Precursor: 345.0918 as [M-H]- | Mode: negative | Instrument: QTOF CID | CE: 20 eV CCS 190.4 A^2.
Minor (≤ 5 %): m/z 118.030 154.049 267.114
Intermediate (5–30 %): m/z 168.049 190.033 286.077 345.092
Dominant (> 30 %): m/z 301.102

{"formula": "C17H18N2O4S", "fragments": "301.102 C16H17N2O2S-, 286.077 C15H14N2O2S-, 190.033 C10H8NOS-", "smiles": "COc1ccc(-c2ncc(C(=O)N3CCCCC3C(=O)O)s2)cc1"}
